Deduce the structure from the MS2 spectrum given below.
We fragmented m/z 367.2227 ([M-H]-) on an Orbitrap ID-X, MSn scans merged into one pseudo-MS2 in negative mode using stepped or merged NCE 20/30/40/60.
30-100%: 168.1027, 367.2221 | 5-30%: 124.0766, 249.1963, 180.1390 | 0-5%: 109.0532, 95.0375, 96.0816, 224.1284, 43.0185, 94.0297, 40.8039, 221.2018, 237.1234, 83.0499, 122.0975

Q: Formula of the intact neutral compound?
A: C19H32N2O5
Q: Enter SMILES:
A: C(C)OC(=O)C(CCC)NC(C)C(=O)N1C(C(=O)O)CC2CCCCC21
Q: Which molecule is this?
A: Perindopril
